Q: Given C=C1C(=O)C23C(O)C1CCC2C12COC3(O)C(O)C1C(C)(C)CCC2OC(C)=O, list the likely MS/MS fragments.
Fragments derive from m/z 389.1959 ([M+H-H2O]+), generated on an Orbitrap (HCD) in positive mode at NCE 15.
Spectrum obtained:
95.085  4
151.111  5 C10H15O+
187.075  4 C12H11O2+
237.164  6
253.158  10
255.174  7
265.158  19
271.170  4 C18H23O2+
273.184  8 C18H25O2+
281.154  41 C19H21O2+
283.169  49 C19H23O2+
293.153  14 C20H21O2+
299.164  56 C19H23O3+
301.180  17 C19H25O3+
311.164  58 C20H23O3+
329.175  100 C20H25O4+
343.190  17 C21H27O4+
347.185  5 C20H27O5+
371.185  15 C22H27O5+
389.196  15 C22H29O6+
